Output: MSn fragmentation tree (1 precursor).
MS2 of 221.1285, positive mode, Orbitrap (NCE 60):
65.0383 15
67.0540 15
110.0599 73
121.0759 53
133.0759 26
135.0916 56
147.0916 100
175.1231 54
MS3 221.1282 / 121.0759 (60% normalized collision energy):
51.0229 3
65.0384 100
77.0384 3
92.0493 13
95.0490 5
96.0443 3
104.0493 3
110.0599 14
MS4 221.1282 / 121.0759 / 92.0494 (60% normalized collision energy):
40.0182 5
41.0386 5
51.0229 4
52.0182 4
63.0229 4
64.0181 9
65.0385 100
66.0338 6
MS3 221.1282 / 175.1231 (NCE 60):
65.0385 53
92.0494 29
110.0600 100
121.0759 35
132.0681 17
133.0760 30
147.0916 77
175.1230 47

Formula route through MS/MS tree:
C12H17N2O2+, minus C5H8O2 gives C7H9N2+, minus CH3N gives C6H6N+
C12H17N2O2+, minus CH2O2 gives C11H15N2+
Question: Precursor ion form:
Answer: [M+H]+
Question: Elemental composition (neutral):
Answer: C12H16N2O2
Question: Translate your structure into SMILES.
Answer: Cc1ccc(N2CCCC(C(=O)O)C2)nc1
Question: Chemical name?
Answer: 1-(5-METHYLPYRIDIN-2-YL)PIPERIDINE-3-CARBOXYLIC ACID
